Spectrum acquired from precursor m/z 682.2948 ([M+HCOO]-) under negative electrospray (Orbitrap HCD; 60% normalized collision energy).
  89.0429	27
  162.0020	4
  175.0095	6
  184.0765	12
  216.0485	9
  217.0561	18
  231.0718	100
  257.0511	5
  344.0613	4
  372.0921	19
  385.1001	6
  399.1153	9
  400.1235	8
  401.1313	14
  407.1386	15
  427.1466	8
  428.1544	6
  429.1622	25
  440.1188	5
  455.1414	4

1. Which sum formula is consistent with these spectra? C38H43N3O4S
2. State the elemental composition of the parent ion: C39H44N3O6S-
3. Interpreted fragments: 429.1622 C29H21N2O2-; 427.1466 C29H19N2O2-; 184.0765 C12H10NO-; 89.0429 C4H9S-
4. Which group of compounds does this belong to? Pyridines and derivatives / Phenylpyridines
5. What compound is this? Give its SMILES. CCOc1ccc(-c2ccc(Cn3c(CC(C)(C)C(=O)O)c(SC(C)(C)C)c4cc(OCc5ccc(C)cn5)ccc43)cc2)cn1
6. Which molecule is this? Fiboflapon
